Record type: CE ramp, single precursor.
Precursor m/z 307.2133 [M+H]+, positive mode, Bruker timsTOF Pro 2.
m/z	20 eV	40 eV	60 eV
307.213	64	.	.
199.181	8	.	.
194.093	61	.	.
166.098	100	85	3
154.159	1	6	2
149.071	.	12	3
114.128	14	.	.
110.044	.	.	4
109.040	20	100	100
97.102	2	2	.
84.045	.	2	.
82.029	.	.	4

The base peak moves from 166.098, C8H12N3O+, at the lowest energy to 109.040, C5H5N2O+, at the highest.
Can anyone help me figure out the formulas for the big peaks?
194.093 C9H12N3O2+, 166.098 C8H12N3O+, 149.071 C8H9N2O+, 114.128 C7H16N+, 109.040 C5H5N2O+
Formula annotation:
C16H26N4O2
Give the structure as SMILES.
Cc1[nH]ncc1C(=O)NC(C)(C)C(=O)NCC1CCCCC1
Assigned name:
N-(cyclohexylmethyl)-2-methyl-2-[(5-methyl-1H-pyrazol-4-yl)formamido]propanamide
